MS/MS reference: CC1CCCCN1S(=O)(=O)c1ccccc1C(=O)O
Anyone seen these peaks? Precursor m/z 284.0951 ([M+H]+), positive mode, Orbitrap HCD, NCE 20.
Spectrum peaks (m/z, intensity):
above 30% of base peak: 266.084 184.990 184.006 83.085 55.054 | 5-30%: 284.095 196.006 100.112 | below 5%: 84.081
